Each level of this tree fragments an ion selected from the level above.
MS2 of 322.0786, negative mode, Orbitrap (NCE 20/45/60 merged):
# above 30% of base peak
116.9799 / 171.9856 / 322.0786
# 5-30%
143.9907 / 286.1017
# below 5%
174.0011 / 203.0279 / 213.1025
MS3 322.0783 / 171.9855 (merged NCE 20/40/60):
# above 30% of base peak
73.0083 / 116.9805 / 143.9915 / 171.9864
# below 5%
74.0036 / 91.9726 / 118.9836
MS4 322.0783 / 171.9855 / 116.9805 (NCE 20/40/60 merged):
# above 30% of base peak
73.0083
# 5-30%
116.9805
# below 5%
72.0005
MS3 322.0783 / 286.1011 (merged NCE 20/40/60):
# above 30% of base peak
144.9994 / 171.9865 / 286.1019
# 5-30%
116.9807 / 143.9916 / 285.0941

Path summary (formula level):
C15H17ClN3OS-, minus C6H15ClN2 gives C9H2NOS-, minus C2HNO gives C7HS-
C15H17ClN3OS-, minus ClH gives C15H16N3OS-
{"adduct": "[M-H]-", "formula": "C15H18ClN3OS", "smiles": "O=C(c1c[nH]cc1-c1ccc(Cl)s1)N1CCCC(NC)C1"}
